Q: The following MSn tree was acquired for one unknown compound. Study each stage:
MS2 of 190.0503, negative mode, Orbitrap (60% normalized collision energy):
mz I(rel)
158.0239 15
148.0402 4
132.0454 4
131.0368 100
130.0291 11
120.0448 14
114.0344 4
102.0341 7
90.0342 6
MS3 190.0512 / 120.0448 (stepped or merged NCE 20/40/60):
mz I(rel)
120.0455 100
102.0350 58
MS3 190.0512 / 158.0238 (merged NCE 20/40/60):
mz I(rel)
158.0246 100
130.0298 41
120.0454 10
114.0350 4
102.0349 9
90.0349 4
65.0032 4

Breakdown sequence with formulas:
C10H8NO3-, minus CH4O gives C9H4NO2-
1. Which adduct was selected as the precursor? [M-H]-
2. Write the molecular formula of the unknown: C10H9NO3
3. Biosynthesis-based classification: Alkaloids > Tryptophan alkaloids
4. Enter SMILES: COC(=O)c1c[nH]c2ccc(O)cc12
5. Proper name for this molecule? Methyl 5-hydroxy-1H-indole-3-carboxylate
6. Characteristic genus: Hyrtios
